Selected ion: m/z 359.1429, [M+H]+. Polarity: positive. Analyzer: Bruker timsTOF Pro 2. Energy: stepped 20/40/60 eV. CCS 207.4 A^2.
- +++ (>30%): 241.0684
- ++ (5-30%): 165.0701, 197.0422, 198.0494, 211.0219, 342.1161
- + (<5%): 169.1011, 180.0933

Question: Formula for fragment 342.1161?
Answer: C19H20NO3S+
Question: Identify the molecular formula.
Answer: C19H22N2O3S
Question: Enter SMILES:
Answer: COCC(NC(=O)c1cc2c(s1)-c1ccccc1C(C)(C)C2)C(N)=O
